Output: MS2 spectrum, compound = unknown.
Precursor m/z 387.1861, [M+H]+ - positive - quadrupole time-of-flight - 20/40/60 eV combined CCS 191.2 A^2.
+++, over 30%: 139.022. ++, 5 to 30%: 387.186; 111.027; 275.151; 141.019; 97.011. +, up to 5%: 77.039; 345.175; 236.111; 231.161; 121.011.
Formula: C20H26N4O2S
Smiles: CCc1ccsc1C(=O)N1CCCC(N(Cc2cncnc2)C(C)=O)CC1
